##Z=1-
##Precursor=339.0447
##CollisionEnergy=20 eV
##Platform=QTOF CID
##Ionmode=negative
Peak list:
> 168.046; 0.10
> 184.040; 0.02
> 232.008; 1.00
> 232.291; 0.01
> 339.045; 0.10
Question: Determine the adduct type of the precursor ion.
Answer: [M-H]-
Question: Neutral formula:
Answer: C17H12N2O4S
Question: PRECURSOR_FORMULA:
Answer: C17H11N2O4S-
Question: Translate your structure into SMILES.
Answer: O=C1Nc2ccc(S(=O)(=O)Nc3ccccc3O)c3cccc1c23
